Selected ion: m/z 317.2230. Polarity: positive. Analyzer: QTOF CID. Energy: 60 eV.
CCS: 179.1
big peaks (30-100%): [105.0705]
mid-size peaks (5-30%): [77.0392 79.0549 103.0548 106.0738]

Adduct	[M+H]+
Neutral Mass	316.2151
Precursor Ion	C19H29N2O2+
Fragments	105.0705 C8H9+; 103.0548 C8H7+; 79.0549 C6H7+; 77.0392 C6H5+
Diagnostic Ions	77.0392 = phenyl
Formula	C19H28N2O2
Rdbe	7
Groups	amide; tertiary amine; benzene ring; pyrrolidine
Smiles	Cc1ccccc1CN1CCCC1C(=O)NCC1CCOCC1
